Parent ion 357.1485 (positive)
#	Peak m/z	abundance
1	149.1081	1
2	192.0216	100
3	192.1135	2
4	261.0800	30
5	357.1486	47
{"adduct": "[M+H]+", "formula": "C19H21ClN4O", "fragments": "261.0800 C14H14ClN2O+; 192.0216 C10H7ClNO+", "smiles": "Cc1n[nH]c(C)c1C1CCCN1C(=O)c1c(Cl)c2ccccc2n1C", "instrument": "Bruker timsTOF Pro 2", "collision_energy": "20 eV", "ccs": "186.7"}
